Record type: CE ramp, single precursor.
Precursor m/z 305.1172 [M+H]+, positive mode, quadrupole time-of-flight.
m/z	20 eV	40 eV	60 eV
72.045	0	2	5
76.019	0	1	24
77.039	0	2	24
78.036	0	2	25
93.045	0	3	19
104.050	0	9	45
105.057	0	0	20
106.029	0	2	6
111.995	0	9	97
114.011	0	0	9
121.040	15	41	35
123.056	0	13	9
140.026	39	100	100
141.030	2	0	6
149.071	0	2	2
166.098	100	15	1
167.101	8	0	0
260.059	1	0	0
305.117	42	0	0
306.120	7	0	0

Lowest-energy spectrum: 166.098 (C8H12N3O+) on top. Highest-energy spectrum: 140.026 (C7H7ClN+) on top.
Fragments: 166.098 C8H12N3O+; 140.026 C7H7ClN+; 123.056 C6H7N2O+; 121.040 C6H5N2O+; 111.995 C5H3ClN+; 105.057 C7H7N+; 104.050 C7H6N+; 93.045 C5H5N2+
Formula: C15H17ClN4O
Smiles: CC(Nc1ccc(C(=O)N(C)C)cn1)c1ccc(Cl)cn1
Name: 6-{[(1S)-1-(5-chloropyridin-2-yl)ethyl]amino}-N,N-dimethylpyridine-3-carboxamide
